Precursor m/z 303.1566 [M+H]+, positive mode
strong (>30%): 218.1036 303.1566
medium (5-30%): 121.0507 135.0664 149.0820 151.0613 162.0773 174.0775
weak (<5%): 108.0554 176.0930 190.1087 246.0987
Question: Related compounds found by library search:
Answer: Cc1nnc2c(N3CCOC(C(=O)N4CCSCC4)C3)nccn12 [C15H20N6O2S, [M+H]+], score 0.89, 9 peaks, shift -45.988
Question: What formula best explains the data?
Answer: C14H18N6O2
Question: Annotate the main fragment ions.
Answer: 246.0987 C11H12N5O2+; 218.1036 C10H12N5O+; 190.1087 C9H12N5+; 176.0930 C8H10N5+; 174.0775 C8H8N5+; 162.0773 C7H8N5+; 135.0664 C6H7N4+; 121.0507 C5H5N4+
Question: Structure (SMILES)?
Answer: Cc1nnc2c(N3CCOC(C(=O)NC4CC4)C3)nccn12
Question: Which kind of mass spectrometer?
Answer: Orbitrap ID-X
Question: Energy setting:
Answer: NCE 20/30/60 merged
